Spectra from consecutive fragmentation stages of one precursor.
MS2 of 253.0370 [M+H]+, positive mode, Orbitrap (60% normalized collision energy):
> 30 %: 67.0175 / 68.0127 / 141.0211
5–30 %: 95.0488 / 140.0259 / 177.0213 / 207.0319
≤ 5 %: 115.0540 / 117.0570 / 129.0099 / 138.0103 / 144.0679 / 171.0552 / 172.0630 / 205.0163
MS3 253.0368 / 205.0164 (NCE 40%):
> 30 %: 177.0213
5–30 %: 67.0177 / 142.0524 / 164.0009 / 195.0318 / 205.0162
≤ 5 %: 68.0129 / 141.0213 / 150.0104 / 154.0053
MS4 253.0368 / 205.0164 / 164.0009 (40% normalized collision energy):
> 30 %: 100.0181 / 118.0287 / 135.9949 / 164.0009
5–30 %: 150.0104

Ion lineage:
C11H10ClN2O3+, minus CH4O2 gives C10H6ClN2O+
{"formula": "C11H9ClN2O3", "smiles": "O=C(O)CC1=NN(c2cccc(Cl)c2)C(=O)C1"}
